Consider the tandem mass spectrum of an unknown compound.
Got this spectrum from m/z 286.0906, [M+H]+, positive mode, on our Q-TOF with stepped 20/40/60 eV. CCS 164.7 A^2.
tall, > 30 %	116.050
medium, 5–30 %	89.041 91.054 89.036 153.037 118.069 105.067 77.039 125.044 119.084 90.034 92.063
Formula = C16H15NO2S
Smiles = Cc1ccc(S(=O)(=O)Cc2cccc(C#N)c2)c(C)c1
Name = 3-[(2,4-dimethylbenzenesulfonyl)methyl]benzonitrile
